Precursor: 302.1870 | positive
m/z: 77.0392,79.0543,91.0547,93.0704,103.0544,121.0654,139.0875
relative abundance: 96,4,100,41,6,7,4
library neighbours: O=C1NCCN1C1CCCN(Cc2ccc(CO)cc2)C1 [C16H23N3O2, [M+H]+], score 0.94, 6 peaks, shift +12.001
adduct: [M+H]+
formula: C17H23N3O2
fragments: 121.0654 C8H9O+, 103.0544 C8H7+, 93.0704 C7H9+, 91.0547 C7H7+, 77.0392 C6H5+
diagnostic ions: 91.0547 = benzyl/tropylium, 77.0392 = phenyl
smiles: Cc1nnc(C2CCCN(Cc3ccc(CO)cc3)C2C)o1
instrument: Bruker timsTOF Pro 2
collision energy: 60 eV
ccs: 177.6
